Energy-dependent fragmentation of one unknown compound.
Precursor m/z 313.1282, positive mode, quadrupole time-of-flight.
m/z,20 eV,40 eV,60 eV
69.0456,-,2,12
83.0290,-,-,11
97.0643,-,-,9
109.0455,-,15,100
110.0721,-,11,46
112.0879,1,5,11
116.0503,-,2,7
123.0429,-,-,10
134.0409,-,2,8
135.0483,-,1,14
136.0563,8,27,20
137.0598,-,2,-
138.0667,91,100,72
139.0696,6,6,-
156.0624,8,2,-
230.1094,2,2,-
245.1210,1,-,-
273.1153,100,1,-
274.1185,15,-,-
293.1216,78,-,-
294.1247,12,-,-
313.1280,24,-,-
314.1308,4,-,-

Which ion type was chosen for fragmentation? [M+H]+. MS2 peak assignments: 293.1216 C14H15F2N4O+, 273.1153 C14H14FN4O+, 138.0667 C6H8N3O+, 112.0879 C5H10N3+. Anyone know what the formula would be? C14H15F3N4O. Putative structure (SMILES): Cc1cc(NC(=O)NCC(F)(F)c2cccc(F)c2)nn1C. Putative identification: 1-[2,2-difluoro-2-(3-fluorophenyl)ethyl]-3-(1,5-dimethyl-1H-pyrazol-3-yl)urea.
